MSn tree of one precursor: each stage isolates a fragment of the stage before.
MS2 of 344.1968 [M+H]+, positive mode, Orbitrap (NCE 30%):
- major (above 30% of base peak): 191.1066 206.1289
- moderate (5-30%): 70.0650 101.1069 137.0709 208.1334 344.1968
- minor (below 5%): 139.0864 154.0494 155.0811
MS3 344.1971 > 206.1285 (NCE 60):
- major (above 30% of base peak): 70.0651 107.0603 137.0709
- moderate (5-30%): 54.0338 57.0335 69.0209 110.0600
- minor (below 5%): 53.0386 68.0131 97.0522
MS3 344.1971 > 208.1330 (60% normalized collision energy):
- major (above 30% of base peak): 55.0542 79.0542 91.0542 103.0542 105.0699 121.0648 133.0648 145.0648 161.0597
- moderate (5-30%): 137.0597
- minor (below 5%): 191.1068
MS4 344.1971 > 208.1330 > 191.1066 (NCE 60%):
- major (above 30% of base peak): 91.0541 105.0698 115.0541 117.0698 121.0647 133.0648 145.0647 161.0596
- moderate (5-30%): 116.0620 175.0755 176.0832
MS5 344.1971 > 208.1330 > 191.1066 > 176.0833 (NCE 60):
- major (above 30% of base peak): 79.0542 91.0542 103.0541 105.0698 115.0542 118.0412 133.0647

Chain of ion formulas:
C19H26N3O3+ -(C8H10O2)-> C11H16N3O+
C19H26N3O3+ -(C7H8N2O)-> C12H18NO2+ -(H3N)-> C12H15O2+ -(CH3)-> C11H12O2+
{"formula": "C19H25N3O3", "smiles": "COc1ccc(C2CCCN2Cc2n[nH]c3c2COCC3)c(OC)c1"}
